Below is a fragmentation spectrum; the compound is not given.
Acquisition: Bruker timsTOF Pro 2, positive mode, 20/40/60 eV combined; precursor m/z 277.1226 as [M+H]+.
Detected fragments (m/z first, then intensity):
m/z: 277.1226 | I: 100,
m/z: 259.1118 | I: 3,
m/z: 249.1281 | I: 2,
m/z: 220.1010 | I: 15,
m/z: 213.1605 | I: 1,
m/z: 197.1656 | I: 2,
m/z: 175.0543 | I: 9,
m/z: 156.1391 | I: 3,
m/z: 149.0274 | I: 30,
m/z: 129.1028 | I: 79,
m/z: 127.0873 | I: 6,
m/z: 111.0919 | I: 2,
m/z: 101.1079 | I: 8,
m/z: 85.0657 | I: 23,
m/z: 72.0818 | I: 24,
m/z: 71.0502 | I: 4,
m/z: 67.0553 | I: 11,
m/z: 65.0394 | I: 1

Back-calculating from [M+H]+, 277.1226 - 1.0073 yields a neutral mass of 276.1153 Da.
Mass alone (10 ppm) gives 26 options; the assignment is C11H20N2O4S, error +3.4 ppm, RDBE 3.
Product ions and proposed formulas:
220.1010 C9H18NO3S+, loss of C2H3NO
175.0543 C6H11N2O2S+, loss of C5H10O2
149.0274 C5H9O3S+, loss of C6H12N2O
129.1028 C6H13N2O+, loss of C5H8O3S
85.0657 C5H9O+, loss of C6H12N2O3S
72.0818 C4H10N+, loss of C7H11NO4S; valine immonium
67.0553 C5H7+, loss of C6H14N2O4S
Which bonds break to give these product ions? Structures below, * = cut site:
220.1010 *C(NS(=O)(=O)CC1CCCO1)C(*)(C)C
149.0274 *S(=O)(=O)CC1CCCO1
129.1028 *NC1C(=O)NCC1(C)C
85.0657 *CC1CCCO1
Top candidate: N-(4,4-dimethyl-2-oxopyrrolidin-3-yl)-1-(oxolan-2-yl)methanesulfonamide, C11H20N2O4S, SMILES CC1(C)CNC(=O)C1NS(=O)(=O)CC1CCCO1
